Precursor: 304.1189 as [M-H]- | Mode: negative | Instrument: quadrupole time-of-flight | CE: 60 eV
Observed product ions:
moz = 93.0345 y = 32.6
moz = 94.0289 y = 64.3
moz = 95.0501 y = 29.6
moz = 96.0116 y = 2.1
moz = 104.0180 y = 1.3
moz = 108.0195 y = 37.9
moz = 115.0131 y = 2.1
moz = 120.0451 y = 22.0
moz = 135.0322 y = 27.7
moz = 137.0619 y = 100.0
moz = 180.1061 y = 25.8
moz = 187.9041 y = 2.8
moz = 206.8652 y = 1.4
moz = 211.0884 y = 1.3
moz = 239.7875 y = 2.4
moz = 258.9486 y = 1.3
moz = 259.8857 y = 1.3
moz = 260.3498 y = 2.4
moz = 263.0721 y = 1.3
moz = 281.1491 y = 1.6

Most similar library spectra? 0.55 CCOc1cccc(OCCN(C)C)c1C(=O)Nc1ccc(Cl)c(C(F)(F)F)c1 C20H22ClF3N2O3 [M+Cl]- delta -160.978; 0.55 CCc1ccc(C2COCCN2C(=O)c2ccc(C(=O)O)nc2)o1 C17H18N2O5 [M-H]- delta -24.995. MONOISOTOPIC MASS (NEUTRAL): 305.1263. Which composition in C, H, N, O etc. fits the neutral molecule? C16H19NO5. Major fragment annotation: 180.1061 C10H14NO2-, 137.0619 C8H9O2-, 135.0322 C7H5NO2-, 120.0451 C7H6NO-, 95.0501 C6H7O-, 94.0289 C5H4NO-, 93.0345 C6H5O-. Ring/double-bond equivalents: 8. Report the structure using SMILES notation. O=C(O)C1c2ccoc2CCN1C(=O)C1OCC2CCCC21.
